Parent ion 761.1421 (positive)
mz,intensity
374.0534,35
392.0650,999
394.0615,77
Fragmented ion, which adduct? [2M+Na]+. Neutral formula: C16H14F3N3O2S. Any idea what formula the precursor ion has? C32H28F6N6NaO4S2+. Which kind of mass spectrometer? Bruker timsTOF Pro 2. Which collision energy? 20/40/60 eV combined. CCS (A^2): 244.3.
